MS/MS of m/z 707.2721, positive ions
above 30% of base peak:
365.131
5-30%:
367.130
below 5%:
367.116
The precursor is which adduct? [2M+Na]+. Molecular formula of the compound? C16H23FN2O3S. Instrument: Bruker timsTOF Pro 2. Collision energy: stepped 20/40/60 eV. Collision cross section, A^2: 246.0.
